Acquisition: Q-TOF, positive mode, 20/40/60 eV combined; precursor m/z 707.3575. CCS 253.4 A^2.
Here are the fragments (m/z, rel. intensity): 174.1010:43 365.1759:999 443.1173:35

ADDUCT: [2M+Na]+
FORMULA: C19H23FN4O
PRECURSOR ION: C38H46F2N8NaO2+
SMILES: O=C(NCC1(c2cccc(F)c2)CC1)N1CCCCC1c1cc[nH]n1
